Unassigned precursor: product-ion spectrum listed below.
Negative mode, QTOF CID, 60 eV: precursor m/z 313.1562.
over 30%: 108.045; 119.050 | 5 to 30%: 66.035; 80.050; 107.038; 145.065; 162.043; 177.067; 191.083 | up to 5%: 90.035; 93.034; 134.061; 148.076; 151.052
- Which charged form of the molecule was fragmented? [M-H]-
- What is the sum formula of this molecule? C18H22N2O3
- Candidate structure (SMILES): COc1ccc(CCC(C)NC(=O)c2cc(C)nc(O)c2)cc1
